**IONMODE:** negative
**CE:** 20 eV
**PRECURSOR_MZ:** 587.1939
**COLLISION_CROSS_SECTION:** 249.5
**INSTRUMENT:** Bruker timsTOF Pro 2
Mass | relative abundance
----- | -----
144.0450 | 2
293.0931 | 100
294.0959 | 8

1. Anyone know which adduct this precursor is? [2M-H]-
2. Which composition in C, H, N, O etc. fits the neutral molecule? C17H14N2O3
3. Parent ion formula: C34H27N4O6-
4. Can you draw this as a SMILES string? c1(C(=O)Nc2ccc(OC)cc2)c[nH]c(=O)c2ccccc12
5. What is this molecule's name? N-(4-methoxyphenyl)-1-oxo-1,2-dihydroisoquinoline-4-carboxamide
